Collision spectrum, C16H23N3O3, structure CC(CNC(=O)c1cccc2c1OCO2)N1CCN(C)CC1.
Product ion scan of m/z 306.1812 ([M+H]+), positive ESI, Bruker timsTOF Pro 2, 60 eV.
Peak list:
strong (>30%): 149.0240 [C8H5O3+]
medium (5-30%): 121.0289 [C7H5O2+] 65.0387 [C5H5+]
weak (<5%): 93.0337 [C6H5O+]
Ion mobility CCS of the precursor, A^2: 171.6
